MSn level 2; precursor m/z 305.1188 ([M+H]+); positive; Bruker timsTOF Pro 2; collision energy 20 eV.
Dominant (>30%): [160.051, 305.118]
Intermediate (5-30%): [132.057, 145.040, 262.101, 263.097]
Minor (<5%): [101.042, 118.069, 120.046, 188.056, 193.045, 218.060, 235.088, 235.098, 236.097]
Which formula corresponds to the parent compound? C13H16N6OS
Report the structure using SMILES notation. Nc1nnnn1-c1cccc(C(=O)N2CCCSCC2)c1
Compound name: 1-[3-(1,4-thiazepane-4-carbonyl)phenyl]-1H-1,2,3,4-tetrazol-5-amine
